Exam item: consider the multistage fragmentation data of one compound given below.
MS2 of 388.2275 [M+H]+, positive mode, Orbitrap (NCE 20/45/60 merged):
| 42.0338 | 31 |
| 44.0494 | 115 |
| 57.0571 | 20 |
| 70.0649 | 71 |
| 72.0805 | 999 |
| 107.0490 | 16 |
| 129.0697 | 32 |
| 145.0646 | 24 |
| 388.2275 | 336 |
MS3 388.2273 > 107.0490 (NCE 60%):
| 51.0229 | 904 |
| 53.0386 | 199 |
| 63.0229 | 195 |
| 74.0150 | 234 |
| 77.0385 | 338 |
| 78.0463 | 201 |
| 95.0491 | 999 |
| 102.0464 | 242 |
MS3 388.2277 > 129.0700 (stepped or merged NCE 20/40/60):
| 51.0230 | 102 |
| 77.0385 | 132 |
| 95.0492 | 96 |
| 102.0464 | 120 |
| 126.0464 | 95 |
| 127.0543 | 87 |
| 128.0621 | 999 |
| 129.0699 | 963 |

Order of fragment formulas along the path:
C26H30NO2+ -(C19H23NO)-> C7H7O+
C26H30NO2+ -(C16H21NO2)-> C10H9+
Composition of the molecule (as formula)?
C26H29NO2
NP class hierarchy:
Shikimates and Phenylpropanoids / Flavonoids
Name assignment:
4-Hydroxytamoxifen
Structure, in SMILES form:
CCC(=C(c1ccc(O)cc1)c1ccc(OCCN(C)C)cc1)c1ccccc1
Source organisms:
Penicillium aurantiacobrunneum
